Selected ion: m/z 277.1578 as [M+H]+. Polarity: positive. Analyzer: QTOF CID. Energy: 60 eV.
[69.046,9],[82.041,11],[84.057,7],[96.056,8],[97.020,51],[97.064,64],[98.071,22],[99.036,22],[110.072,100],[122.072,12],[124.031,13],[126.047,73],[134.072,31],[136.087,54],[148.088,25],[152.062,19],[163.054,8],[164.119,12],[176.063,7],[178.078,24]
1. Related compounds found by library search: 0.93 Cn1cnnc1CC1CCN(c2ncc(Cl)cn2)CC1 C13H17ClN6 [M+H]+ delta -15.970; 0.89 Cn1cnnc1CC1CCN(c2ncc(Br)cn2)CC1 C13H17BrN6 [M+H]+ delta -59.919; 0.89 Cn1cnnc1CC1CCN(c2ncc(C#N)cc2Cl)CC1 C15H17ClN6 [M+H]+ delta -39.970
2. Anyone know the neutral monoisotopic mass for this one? 276.1499
3. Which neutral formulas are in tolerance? C10H18F2N6O (-1.8 ppm), C13H17FN6 (+2.4 ppm), C7H19F3N6O2 (-5.9 ppm); 14 CHNOPSFCl formulas within 10 ppm
4. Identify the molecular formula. C13H17FN6
5. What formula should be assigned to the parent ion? C13H18FN6+
6. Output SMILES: Cn1cnnc1CC1CCN(c2ncc(F)cn2)CC1
